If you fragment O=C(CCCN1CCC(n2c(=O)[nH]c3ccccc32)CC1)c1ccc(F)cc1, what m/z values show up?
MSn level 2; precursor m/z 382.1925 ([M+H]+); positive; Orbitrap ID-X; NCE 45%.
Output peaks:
# above 30% of base peak
123.0239 [C7H4FO+] / 165.0709 [C10H10FO+]
